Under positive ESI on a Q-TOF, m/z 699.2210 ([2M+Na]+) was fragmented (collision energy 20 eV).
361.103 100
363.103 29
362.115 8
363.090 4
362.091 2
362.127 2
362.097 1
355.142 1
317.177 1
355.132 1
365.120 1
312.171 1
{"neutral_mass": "338.1146", "formula": "C15H19ClN4O3"}
